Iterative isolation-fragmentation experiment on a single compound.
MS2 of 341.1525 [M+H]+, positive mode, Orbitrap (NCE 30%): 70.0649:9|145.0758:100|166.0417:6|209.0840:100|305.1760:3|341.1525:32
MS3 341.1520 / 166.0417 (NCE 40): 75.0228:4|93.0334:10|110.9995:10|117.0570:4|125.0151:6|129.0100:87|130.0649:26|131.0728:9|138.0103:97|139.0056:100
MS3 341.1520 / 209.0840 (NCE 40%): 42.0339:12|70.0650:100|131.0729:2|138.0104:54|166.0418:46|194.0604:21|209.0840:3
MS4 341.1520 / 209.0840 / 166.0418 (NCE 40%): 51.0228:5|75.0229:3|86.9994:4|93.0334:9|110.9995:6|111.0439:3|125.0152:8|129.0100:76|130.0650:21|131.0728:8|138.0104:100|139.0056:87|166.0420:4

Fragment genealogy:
C19H22ClN4+, minus C10H13N3 gives C9H9ClN+
C19H22ClN4+, minus C8H8N2 gives C11H14ClN2+, minus C2H5N gives C9H9ClN+
Suggest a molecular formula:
C19H21ClN4
Enter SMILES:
Cn1c(CN2CCN(c3cccc(Cl)c3)CC2)nc2ccccc21
